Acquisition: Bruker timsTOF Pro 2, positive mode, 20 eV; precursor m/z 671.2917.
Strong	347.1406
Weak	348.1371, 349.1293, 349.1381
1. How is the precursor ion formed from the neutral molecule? [2M+Na]+
2. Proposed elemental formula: C16H24N2O3S
3. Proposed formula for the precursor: C32H48N4NaO6S2+
